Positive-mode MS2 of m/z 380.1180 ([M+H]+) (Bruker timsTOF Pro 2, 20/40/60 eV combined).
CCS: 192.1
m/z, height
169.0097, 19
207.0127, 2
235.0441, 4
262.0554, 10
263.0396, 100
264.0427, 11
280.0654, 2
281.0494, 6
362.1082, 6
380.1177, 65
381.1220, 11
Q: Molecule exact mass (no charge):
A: 379.1099
Q: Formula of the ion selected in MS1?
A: C18H20ClFN3O3+
Q: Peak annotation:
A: 362.1082 C18H18ClFN3O2+; 263.0396 C13H9ClFN2O+; 262.0554 C13H10ClFN3+; 235.0441 C12H9ClFN2+
Q: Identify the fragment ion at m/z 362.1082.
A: C18H18ClFN3O2+
Q: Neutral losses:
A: H2O (water) to 362.1082
Q: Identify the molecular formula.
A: C18H19ClFN3O3
Q: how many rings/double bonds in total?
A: 10
Q: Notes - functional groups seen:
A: amide; alcohol; benzene ring; pyrazole; aryl fluoride; aryl chloride
Q: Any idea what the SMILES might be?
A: O=C(NC1(CO)CCOC1)c1nn(-c2ccc(Cl)cc2F)c2c1CCC2
